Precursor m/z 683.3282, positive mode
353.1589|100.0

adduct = [2M+Na]+
neutral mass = 330.1692
formula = C17H22N4O3
instrument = Bruker timsTOF Pro 2
collision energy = stepped 20/40/60 eV
ccs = 259.8
